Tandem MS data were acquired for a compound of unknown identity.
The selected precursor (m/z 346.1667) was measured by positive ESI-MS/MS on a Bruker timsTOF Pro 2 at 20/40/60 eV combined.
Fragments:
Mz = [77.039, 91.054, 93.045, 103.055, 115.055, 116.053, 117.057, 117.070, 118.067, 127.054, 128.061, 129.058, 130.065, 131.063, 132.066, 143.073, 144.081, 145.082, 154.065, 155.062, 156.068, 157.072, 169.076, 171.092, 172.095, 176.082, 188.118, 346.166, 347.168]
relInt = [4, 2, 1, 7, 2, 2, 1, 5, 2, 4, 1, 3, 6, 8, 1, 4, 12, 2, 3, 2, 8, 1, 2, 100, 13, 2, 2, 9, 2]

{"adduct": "[M+H]+", "precursor_ion": "C20H20N5O+", "formula": "C20H19N5O", "rdbe": "14", "groups": "amide; aniline nitrogen; nitrile; benzene ring; pyrazole", "name": "2-[(4-cyanophenyl)amino]-N-{1-[3-(1H-pyrazol-1-yl)phenyl]ethyl}acetamide", "smiles": "CC(NC(=O)CNc1ccc(C#N)cc1)c1cccc(-n2cccn2)c1"}
